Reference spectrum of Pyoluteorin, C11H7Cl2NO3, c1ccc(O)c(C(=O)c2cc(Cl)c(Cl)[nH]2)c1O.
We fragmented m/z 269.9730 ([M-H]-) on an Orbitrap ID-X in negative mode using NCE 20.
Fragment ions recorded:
> 30 %: m/z 269.972 [C11H6Cl2NO3-]
5–30 %: m/z 133.956 [C4H2Cl2N-] 135.008 [C7H3O3-] 225.982 [C10H6Cl2NO-] 233.996 [C11H5ClNO3-]
≤ 5 %: m/z 109.029 [C6H5O2-]
